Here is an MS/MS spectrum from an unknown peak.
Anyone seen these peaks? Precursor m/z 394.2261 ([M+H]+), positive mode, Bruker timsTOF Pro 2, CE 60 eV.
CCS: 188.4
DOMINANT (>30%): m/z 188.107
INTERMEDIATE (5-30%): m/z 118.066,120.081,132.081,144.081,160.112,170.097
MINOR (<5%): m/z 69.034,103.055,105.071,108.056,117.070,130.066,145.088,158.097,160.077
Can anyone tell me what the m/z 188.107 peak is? C12H14NO+
Empirical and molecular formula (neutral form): C22H27N5O2
What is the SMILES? CC(NC(=O)C1CCN(c2cnccn2)CC1)c1ccc(N2CCCC2=O)cc1
Proper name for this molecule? N-{1-[4-(2-oxopyrrolidin-1-yl)phenyl]ethyl}-1-(pyrazin-2-yl)piperidine-4-carboxamide
